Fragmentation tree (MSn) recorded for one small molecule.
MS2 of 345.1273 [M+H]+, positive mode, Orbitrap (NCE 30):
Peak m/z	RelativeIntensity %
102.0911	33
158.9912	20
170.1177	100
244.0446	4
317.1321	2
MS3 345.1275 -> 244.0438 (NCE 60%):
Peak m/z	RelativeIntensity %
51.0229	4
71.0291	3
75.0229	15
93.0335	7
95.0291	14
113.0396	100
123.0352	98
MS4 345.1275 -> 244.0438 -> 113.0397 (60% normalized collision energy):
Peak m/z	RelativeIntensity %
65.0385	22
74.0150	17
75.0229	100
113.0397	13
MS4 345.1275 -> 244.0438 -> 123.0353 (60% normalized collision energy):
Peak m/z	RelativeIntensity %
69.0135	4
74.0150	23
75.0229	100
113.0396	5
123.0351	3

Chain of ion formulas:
C15H22FN2O4S+ -(C5H11NO)-> C10H11FNO3S+ -(C7H2FO)-> C3H9NO2S+
formula: C15H21FN2O4S
smiles: CC1CN(C(=O)CCCNS(=O)(=O)c2ccc(F)cc2)CCO1
